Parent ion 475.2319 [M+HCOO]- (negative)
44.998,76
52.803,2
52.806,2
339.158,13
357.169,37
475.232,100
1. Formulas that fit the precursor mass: C26H35FO2S (-1.1 ppm), C11H28F6N10O (-3.4 ppm), C25H34O6 (-4.3 ppm); 53 CHNOPSFCl formulas within 5 ppm
2. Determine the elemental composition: C25H34O6
3. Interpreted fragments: 357.169 C21H25O5-; 339.158 C21H23O4-; 44.998 CHO2-
4. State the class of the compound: Lipids and lipid-like molecules > Steroids and steroid derivatives > Hydroxysteroids
5. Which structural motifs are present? ketone; alcohol; steroid-type tetracycle
6. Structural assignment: C12CC3OC(CCC)OC3(C(=O)CO)C1(C)CC(O)C1C2CCC2=CC(=O)C=CC21C
7. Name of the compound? budesonide
8. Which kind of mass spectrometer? Orbitrap ID-X
9. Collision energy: NCE 15%
